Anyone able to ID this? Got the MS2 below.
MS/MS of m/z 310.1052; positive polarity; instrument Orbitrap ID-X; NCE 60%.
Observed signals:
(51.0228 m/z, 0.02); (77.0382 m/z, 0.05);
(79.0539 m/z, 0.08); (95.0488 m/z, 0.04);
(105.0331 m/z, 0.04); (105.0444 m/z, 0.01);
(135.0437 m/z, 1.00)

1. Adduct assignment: [M+H]+
2. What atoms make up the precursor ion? C16H15F3NO2+
3. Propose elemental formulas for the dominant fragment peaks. 135.0437 C8H7O2+; 79.0539 C6H7+; 77.0382 C6H5+
4. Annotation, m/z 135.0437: C8H7O2+
5. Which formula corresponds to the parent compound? C16H14F3NO2
6. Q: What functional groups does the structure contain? secondary amine; benzene ring; trifluoromethyl
7. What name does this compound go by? 1-(1,3-benzodioxol-5-yl)-N-[2-(trifluoromethyl)benzyl]methanamine
8. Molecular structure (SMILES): FC(F)(F)c1ccccc1CNCc1ccc2c(c1)OCO2
